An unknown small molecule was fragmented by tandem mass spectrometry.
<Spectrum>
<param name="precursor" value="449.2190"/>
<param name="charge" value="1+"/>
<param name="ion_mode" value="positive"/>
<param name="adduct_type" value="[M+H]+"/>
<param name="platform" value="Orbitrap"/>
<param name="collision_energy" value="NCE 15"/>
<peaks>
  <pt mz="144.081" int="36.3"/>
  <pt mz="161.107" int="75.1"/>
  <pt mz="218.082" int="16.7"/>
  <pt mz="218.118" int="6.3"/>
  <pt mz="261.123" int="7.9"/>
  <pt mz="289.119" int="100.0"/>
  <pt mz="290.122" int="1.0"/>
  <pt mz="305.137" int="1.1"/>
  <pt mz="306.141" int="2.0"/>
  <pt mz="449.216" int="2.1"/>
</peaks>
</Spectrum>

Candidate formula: C25H28N4O4
What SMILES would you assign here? COc1ccc(OC)c2c1cc(C(=O)NC(C)C(=O)NCCc1c[nH]c3ccccc13)n2C
